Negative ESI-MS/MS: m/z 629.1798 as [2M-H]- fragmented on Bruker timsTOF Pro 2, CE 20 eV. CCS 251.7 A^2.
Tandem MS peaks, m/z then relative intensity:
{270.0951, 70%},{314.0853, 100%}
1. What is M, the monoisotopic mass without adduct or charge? 315.0929
2. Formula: C17H17NO3S
3. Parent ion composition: C34H33N2O6S2-
4. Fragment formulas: 314.0853 C17H16NO3S-; 270.0951 C16H16NOS-
5. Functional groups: carboxylic acid, amide, benzene ring, thiophene
6. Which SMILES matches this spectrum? CC(C(=O)NC1CC(C(=O)O)c2ccccc21)c1cccs1
